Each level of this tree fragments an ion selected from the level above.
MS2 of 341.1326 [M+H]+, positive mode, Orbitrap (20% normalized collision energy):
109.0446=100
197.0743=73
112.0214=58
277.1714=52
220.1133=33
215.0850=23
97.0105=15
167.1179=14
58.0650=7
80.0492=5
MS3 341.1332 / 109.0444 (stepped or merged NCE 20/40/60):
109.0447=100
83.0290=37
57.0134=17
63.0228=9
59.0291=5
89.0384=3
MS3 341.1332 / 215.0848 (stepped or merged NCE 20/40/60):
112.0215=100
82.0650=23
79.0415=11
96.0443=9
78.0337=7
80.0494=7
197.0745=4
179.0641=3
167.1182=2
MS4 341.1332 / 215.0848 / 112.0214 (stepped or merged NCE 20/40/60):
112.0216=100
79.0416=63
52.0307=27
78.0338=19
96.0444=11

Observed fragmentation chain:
C16H22FN2O3S+, minus C9H16N2O3S gives C7H6F+
C16H22FN2O3S+, minus C7H7FO gives C9H15N2O2S+, minus C4H9NO2 gives C5H6NS+
Formula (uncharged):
C16H21FN2O3S
Inferred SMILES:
O=C(NC1CC1)C1CCN(S(=O)(=O)Cc2ccc(F)cc2)CC1
